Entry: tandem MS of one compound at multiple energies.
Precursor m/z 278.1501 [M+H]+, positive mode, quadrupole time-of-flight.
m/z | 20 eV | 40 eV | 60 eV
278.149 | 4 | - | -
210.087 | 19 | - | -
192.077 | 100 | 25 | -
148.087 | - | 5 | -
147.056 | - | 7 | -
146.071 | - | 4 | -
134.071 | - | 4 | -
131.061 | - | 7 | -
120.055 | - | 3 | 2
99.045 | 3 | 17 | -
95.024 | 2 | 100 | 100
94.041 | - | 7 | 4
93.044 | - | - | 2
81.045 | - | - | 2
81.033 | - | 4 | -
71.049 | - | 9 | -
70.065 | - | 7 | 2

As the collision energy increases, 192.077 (C9H10N3O2+) gives way to 95.024 (C4H3N2O+) as the dominant ion.
Top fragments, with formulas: 210.087 C9H12N3O3+; 192.077 C9H10N3O2+; 99.045 C5H7O2+; 95.024 C4H3N2O+. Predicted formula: C14H19N3O3. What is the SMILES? O=C(NC1CC(C(=O)O)C1)c1ccnn1C1CCCC1.
